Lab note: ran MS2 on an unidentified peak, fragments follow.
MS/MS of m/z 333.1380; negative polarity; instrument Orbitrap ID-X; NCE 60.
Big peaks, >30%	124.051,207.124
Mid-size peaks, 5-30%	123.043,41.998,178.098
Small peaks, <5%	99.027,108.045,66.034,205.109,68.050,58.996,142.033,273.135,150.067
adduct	[M-H]-
formula	C16H22N4O2S
smiles	O=C(N1CCC(n2nc(C3CC3)[nH]c2=O)CC1)C12CSC(C1)C2
